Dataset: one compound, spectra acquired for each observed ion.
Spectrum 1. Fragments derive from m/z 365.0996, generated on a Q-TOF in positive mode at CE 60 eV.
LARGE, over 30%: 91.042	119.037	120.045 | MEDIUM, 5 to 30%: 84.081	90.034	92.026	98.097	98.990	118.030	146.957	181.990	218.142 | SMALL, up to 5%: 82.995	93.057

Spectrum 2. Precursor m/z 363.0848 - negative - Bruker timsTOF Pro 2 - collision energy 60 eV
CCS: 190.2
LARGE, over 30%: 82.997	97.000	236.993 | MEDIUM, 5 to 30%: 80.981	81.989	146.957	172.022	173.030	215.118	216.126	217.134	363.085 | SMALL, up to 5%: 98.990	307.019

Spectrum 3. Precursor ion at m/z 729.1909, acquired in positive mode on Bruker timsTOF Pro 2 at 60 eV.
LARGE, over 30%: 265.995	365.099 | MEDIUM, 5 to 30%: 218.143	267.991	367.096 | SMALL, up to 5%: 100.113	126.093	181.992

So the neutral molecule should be 364.0923 from 365.0996 as [M+H]+; 364.0921 from 363.0848 as [M-H]-; 364.0918 from 729.1909 as [2M+H]+.
Question: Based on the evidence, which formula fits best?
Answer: C17H20N2O3S2
Question: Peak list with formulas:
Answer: from the [2M+H]+ precursor, 365.099 C17H21N2O3S2+; 265.995 C11H8NO3S2+; 218.143 C13H18N2O+; 126.093 C7H12NO+
Question: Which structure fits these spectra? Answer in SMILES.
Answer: CC1CCCN(C(=O)c2ccc(NS(=O)(=O)c3cccs3)cc2)C1
Question: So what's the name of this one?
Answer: N-[4-(3-methylpiperidine-1-carbonyl)phenyl]thiophene-2-sulfonamide
